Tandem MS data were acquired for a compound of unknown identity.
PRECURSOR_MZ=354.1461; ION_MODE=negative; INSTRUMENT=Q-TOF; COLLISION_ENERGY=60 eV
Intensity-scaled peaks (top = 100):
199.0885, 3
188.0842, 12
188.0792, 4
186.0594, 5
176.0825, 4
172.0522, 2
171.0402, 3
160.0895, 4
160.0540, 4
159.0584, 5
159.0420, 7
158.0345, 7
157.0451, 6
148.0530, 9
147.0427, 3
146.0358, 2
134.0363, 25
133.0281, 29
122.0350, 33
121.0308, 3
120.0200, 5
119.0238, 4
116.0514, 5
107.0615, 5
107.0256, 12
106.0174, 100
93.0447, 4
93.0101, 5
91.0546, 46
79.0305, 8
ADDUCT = [M-H]-
FORMULA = C19H21N3O4
SMILES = O=C(O)c1cnc(C(=O)N2CCC(OCCc3ccccc3)CC2)cn1
